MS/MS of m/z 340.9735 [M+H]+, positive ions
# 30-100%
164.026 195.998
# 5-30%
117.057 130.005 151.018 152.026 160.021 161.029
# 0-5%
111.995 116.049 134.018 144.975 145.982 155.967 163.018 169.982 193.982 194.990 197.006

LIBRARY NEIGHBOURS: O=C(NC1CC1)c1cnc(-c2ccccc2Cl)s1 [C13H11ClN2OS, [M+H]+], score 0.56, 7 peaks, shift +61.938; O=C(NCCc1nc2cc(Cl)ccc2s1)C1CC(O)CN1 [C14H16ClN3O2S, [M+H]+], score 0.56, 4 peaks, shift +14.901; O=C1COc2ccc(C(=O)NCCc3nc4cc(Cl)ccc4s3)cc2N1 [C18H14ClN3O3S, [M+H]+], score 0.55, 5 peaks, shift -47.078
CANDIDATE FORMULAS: C14H10Cl2N2S2 (-0.1 ppm), C8H3ClF2N4O7 (+1.2 ppm), C9H13Cl2F2O3PS (-1.7 ppm), C17H3ClF2N2S (-3.3 ppm); 52 CHNOPSFCl formulas within 5 ppm
FORMULA: C14H10Cl2N2S2
PRECURSOR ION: C14H11Cl2N2S2+
SMILES: n1cc(Cl)ccc1SCC#CCSc1ccc(Cl)cn1
INSTRUMENT: Orbitrap ID-X
COLLISION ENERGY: NCE 60%
